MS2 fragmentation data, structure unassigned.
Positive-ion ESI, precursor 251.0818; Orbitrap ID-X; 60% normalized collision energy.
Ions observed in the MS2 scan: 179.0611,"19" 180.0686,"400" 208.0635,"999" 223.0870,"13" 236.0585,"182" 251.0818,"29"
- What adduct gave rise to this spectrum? [M+H]+
- Identify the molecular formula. C15H10N2O2
- Output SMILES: COc1ccc2c3ccnc4ccc(=O)n(c2c1)c43
- Substance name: 9-Methoxycanthin-6-one
